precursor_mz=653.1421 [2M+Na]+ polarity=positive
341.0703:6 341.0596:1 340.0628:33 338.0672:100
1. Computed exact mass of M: 315.0775
2. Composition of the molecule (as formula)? C16H14ClN3O2
3. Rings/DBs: 11
4. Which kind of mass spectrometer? Bruker timsTOF Pro 2
5. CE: 20 eV
6. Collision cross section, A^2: 249.8
